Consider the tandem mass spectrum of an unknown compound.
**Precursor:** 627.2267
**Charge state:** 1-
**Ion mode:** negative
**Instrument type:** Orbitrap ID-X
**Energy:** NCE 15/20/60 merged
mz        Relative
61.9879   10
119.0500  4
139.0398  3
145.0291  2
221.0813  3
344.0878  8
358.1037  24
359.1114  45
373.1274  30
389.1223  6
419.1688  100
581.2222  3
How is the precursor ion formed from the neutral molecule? [M+HCOO]-
Determine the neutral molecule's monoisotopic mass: 582.2312
Seeing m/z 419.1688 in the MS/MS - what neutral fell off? C7H12O7
Which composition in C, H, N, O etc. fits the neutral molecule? C28H38O13
Propose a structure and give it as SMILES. COc1cc(C2c3cc(OC)c(OC4OC(CO)C(O)C(O)C4O)c(OC)c3CC(CO)C2CO)cc(OC)c1O
